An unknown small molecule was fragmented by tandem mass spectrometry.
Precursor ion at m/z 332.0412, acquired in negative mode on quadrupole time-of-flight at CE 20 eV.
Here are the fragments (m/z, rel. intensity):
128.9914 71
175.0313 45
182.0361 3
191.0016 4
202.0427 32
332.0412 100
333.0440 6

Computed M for [M-H]-: 332.0412 + 1.0073 = 333.0485
10 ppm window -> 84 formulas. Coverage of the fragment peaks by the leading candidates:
C11H7F4N5O3 -0.1 ppm, 96%
C8H12Cl2F3N7 +0.4 ppm, 96%
C9H9F6N5S +0.6 ppm, 96%
C10H8N9O3P -0.9 ppm, 96%
C16H10ClF2N3O +1.3 ppm, 96%
Both C16H10ClF2N3O and C11H7F4N5O3 annotate the same product ions, yet the formula is C16H10ClF2N3O (+1.3 ppm, RDBE 12).
Major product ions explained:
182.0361 C10H4N3O-, loss of C6H5ClF2
128.9914 C6H3ClF-, loss of C10H6FN3O
Annotated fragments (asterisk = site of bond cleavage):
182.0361 *C(=O)Nc1cnn(-c2ccccc2*)c1
128.9914 *c1cc(Cl)ccc1F
Spectrum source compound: O=C(Nc1cnn(-c2ccccc2F)c1)c1cc(Cl)ccc1F, C16H10ClF2N3O.
